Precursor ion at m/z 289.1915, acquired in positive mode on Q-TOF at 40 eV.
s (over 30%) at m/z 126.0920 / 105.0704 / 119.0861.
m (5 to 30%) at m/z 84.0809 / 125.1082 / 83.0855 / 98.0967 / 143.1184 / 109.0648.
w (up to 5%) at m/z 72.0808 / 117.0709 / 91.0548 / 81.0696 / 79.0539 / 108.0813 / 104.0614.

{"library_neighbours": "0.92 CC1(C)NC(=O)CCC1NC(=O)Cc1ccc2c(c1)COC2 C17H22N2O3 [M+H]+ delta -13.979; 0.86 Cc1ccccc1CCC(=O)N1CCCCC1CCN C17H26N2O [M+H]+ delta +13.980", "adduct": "[M+H]+", "formula": "C17H24N2O2", "fragments": "143.1184 C7H15N2O+, 126.0920 C7H12NO+, 125.1082 C7H13N2+, 119.0861 C9H11+, 105.0704 C8H9+, 98.0967 C6H12N+, 84.0809 C5H10N+, 83.0855 C6H11+", "diagnostic_ions": "91.0548 = benzyl/tropylium, 84.0809 = tetrahydropyridinium (piperidine type)", "smiles": "Cc1ccccc1CCC(=O)NC1CCC(=O)NC1(C)C"}
